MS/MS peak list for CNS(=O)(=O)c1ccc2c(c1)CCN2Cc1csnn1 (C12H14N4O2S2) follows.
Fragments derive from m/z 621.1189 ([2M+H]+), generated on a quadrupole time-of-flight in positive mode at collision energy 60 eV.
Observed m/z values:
peak_mz: [156.080, 182.029, 213.069, 216.061]
ab: [41, 26, 100, 48]
